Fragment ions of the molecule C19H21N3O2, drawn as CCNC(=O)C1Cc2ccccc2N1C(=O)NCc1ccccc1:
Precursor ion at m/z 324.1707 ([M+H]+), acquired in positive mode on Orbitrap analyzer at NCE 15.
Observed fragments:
118.065 321 C8H8N+
191.118 999 C11H15N2O+
251.118 60 C16H15N2O+
279.113 55 C17H15N2O2+
